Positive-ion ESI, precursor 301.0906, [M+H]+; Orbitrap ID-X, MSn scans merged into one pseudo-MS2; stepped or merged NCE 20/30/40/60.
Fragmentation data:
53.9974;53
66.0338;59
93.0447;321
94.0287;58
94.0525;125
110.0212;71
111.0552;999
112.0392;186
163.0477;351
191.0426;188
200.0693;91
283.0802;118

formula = C12H11F3N4O2
smiles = O=C(Cc1ccn(CC(F)(F)F)n1)Nc1ncccc1O
